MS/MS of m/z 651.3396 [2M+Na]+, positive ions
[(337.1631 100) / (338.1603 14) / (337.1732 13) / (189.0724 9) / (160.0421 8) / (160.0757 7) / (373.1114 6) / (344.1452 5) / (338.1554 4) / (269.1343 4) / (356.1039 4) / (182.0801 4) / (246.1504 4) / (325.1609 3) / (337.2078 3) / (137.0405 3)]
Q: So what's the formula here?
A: C17H22N4O2
Q: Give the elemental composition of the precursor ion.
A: C34H44N8NaO4+
Q: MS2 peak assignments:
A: 337.1631 C17H22N4NaO2+; 246.1504 C15H20NO2+; 160.0757 C10H10NO+
Q: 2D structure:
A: COc1ccc2c(c1)CC(C)N(C(=O)CCn1ccnn1)C2C
Q: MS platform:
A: Bruker timsTOF Pro 2
Q: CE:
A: 60 eV
Q: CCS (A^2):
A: 250.2
